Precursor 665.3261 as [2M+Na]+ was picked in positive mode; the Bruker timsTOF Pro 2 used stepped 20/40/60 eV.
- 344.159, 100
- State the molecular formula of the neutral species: C16H23N3O4
- Peak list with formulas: 344.159 C16H23N3NaO4+
